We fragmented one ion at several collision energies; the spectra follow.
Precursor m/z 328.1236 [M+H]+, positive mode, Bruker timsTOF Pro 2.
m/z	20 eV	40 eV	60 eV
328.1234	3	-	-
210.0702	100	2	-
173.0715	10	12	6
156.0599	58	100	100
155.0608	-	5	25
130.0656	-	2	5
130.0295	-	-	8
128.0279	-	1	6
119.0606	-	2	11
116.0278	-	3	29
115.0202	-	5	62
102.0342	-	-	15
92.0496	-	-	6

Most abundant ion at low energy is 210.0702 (C9H12N3OS+); at high energy it is 156.0599 (C6H10N3S+).
{"formula": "C16H17N5OS", "smiles": "C=CCn1c(C)nnc1SCCC(=O)Nc1ccccc1C#N", "name": "N-(2-cyanophenyl)-3-{[5-methyl-4-(prop-2-en-1-yl)-4H-1,2,4-triazol-3-yl]sulfanyl}propanamide"}
